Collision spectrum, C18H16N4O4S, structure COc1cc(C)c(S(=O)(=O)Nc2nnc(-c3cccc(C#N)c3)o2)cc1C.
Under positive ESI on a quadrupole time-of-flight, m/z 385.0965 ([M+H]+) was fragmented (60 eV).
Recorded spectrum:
{65.0390, 3} {77.0391, 52} [C6H5+] {79.0546, 50} [C6H7+] {91.0547, 100} [C7H7+] {102.0464, 2} [C8H6+] {103.0544, 61} [C8H7+] {105.0336, 2} {105.0703, 59} [C8H9+] {108.0570, 3} {115.0549, 2} [C9H7+] {119.0495, 11} [C8H7O+] {120.0574, 38} {123.0806, 9} [C8H11O+] {135.0809, 65} [C9H11O+] {151.0758, 11}
CCS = 198.2
